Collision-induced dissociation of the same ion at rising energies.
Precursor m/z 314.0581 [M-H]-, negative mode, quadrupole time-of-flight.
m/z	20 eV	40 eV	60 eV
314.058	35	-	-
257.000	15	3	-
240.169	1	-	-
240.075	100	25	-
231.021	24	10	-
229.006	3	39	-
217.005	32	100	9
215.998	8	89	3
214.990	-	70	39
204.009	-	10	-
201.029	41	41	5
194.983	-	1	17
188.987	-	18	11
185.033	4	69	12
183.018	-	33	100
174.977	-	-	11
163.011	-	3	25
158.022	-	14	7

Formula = C13H12F3N3OS
Smiles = Cc1cc(C(F)(F)F)c(C#N)c(SCC(=O)NC2CC2)n1
Name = 2-{[3-cyano-6-methyl-4-(trifluoromethyl)pyridin-2-yl]sulfanyl}-N-cyclopropylacetamide
